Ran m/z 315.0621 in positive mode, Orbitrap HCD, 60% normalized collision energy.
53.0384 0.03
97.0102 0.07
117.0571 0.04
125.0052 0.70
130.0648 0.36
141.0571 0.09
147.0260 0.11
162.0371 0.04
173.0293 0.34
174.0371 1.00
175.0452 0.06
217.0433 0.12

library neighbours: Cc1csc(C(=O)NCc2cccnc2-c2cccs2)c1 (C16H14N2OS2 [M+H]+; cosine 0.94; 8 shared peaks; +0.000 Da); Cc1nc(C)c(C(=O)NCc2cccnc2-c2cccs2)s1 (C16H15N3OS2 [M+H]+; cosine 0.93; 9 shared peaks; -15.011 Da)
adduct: [M+H]+
candidate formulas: C16H14N2OS2 (+0.2 ppm), C8H8ClFN10O (-2.2 ppm), C13H15O7P (-2.3 ppm), C13H7FN6O3 (-4.9 ppm); 38 CHNOPSFCl formulas within 5 ppm
formula: C16H14N2OS2
fragments: 217.0433 C11H9N2OS+; 175.0452 C10H9NS+; 174.0371 C10H8NS+; 173.0293 C10H7NS+; 162.0371 C9H8NS+; 125.0052 C6H5OS+; 97.0102 C5H5S+
rdbe: 11
smiles: Cc1ccc(C(=O)NCc2cccnc2-c2ccsc2)s1
